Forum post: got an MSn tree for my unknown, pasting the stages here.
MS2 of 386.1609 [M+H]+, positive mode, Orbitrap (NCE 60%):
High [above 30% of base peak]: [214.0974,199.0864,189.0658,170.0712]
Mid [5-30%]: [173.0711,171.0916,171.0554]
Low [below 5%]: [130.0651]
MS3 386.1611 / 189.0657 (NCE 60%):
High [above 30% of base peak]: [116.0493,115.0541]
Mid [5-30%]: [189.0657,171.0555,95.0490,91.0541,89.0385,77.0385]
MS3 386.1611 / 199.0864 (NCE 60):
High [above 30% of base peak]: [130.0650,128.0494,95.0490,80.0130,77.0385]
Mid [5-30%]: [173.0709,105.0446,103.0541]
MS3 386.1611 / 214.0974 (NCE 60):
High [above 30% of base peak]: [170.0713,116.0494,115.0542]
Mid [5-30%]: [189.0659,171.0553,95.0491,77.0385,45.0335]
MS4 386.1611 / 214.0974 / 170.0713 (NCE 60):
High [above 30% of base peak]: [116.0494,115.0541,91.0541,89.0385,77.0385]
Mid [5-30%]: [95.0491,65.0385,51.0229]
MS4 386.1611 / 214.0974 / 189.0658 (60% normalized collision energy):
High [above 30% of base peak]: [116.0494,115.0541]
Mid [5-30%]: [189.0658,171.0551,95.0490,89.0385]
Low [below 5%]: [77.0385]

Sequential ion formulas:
C22H20N5O2+, minus C10H9N3O gives C12H11N2O+
C22H20N5O2+, minus C10H8N2O gives C12H12N3O+, minus C2H4O gives C10H8N3+
FORMULA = C22H19N5O2
SMILES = c1(-c2cc(C(=O)NCCn3nc(-c4ccccc4)ccc3=O)[nH]n2)ccccc1
